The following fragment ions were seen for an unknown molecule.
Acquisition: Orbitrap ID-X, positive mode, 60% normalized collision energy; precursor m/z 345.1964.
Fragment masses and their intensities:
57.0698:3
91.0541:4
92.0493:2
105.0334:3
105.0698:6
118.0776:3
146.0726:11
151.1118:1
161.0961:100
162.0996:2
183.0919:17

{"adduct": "[M+H]+", "neutral_mass": "344.1889", "fragments": "183.0919 C12H11N2+; 161.0961 C11H13O+; 146.0726 C10H10O+", "diagnostic_ions": "105.0334 = benzoyl; 57.0698 = butyl cation", "formula": "C23H24N2O", "rdbe": "13", "groups": "amide; aniline nitrogen; benzene ring", "smiles": "CC(C)(C)c1ccc(C(=O)Nc2ccc(Nc3ccccc3)cc2)cc1"}
